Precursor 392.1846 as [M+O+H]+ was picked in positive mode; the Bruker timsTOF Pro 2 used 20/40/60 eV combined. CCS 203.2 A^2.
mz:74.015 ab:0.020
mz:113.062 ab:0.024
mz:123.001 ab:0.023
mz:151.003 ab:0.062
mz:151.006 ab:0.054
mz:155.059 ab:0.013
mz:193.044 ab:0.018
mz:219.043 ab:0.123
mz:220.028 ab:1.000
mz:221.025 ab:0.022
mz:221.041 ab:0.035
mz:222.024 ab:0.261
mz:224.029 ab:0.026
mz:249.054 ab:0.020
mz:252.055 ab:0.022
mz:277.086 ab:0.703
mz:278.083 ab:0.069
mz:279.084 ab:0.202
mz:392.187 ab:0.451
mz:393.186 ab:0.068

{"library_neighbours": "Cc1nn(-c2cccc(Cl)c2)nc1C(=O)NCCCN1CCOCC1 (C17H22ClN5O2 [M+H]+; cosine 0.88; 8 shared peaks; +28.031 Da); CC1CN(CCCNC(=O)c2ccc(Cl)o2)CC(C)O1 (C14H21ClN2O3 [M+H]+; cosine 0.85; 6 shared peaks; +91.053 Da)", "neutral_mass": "375.1826", "formula": "C19H26ClN5O", "fragments": "278.083 C12H13ClN5O+; 220.028 C10H7ClN3O+", "rdbe": "9", "smiles": "Cc1nn(-c2cccc(Cl)c2)nc1C(=O)NCCCN1CCCC(C)C1"}
